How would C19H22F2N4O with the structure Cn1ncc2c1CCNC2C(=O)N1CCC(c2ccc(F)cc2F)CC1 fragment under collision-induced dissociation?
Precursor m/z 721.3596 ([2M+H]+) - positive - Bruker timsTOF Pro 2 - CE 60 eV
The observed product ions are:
109.0774:94; 136.0871:1000 (C7H10N3+); 137.0864:80; 192.1504:34; 218.1283:42 (C12H16N3O+)
Ion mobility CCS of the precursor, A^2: 266.5
